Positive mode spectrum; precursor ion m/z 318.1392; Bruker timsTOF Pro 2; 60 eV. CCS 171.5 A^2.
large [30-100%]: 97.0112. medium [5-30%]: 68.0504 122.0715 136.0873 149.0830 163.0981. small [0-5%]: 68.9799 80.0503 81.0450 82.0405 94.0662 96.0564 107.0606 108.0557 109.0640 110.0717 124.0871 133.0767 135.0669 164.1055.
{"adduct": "[M+H]+", "neutral_mass": "317.1310", "candidate_formulas": "C15H19N5OS (+2.8 ppm), C20H16FN3 (-2.8 ppm), C9H24ClN5O3S (+9.7 ppm); 39 CHNOPSFCl formulas within 10 ppm", "formula": "C15H19N5OS", "fragments": "163.0981 C8H11N4+, 149.0830 C7H9N4+, 136.0873 C7H10N3+, 122.0715 C6H8N3+, 97.0112 C5H5S+", "groups": "amide, tertiary amine, thiophene", "smiles": "O=C(CN1CCn2c(nnc2C2CC2)C1)NCc1cccs1", "name": "2-{3-cyclopropyl-5H,6H,7H,8H-[1,2,4]triazolo[4,3-a]pyrazin-7-yl}-N-[(thiophen-2-yl)methyl]acetamide"}
